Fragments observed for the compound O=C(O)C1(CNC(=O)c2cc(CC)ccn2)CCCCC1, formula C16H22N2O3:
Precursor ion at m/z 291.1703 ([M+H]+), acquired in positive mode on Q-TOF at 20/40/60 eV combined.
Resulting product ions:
67.054 6
77.039 13
79.054 13
93.070 3
95.086 24
106.065 100
134.060 24
151.087 61
163.087 11
245.165 43
273.160 35
291.171 8
Collision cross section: 173.1
